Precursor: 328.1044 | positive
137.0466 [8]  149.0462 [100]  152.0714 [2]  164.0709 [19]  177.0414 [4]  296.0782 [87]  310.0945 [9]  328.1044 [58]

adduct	[M+H]+
neutral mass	327.0968
formula	C15H13N5O4
fragments	310.0945 C15H12N5O3+, 296.0782 C14H10N5O3+, 164.0709 C9H10NO2+, 149.0462 C6H5N4O+, 137.0466 C5H5N4O+
groups	ester, amide, methoxy, benzene ring, pyrazole, pyrimidine
smiles	COC(=O)c1cccc(NC(=O)Cn2[nH]cc3c(=O)ncnc2-3)c1
name	methyl 3-(2-{4-oxo-1H,2H,4H-pyrazolo[3,4-d]pyrimidin-1-yl}acetamido)benzoate
instrument	Bruker timsTOF Pro 2
collision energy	20 eV
ccs	179.0
